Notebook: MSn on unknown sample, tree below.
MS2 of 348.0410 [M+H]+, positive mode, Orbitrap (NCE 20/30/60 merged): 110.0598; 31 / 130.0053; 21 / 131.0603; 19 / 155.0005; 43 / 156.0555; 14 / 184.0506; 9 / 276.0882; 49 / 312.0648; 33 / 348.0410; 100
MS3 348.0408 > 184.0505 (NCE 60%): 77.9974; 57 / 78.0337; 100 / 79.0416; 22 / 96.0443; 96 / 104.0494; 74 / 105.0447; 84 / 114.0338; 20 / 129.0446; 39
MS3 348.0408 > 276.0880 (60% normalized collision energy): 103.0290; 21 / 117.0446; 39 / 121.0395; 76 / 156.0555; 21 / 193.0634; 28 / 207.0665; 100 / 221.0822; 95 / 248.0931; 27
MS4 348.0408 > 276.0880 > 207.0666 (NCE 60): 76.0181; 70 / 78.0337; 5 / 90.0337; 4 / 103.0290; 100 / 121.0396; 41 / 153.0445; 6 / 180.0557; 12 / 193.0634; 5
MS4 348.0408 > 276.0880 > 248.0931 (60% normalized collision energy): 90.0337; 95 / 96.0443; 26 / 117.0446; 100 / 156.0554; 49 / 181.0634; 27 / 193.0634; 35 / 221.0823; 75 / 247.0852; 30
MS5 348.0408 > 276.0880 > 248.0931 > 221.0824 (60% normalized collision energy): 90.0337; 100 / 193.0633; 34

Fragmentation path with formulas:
C15H12Cl2N5O+ -(C5H6Cl2N2)-> C10H6N3O+
C15H12Cl2N5O+ -(Cl2H2)-> C15H10N5O+ -(CO)-> C14H10N5+ -(CHN)-> C13H9N4+
formula: C15H11Cl2N5O
smiles: O=c1c(Cl)c(NCc2ccccn2)cnn1-c1cccc(Cl)n1
name: 4-chloro-2-(6-chloro-2-pyridinyl)-5-[(2-pyridinylmethyl)amino]-3(2H)-pyridazinone
